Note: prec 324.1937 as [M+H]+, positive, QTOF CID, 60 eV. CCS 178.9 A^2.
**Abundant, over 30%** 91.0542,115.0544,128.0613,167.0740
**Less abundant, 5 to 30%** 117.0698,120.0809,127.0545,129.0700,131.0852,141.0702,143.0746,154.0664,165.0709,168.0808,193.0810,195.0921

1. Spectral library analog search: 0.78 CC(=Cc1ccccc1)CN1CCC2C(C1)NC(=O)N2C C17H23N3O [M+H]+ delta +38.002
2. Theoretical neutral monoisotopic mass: 323.1858
3. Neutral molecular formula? C17H21N7
4. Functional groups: tertiary amine; benzene ring; piperidine
5. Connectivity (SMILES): CN1CCCC(CNc2ccc3nnnn3n2)C1c1ccccc1
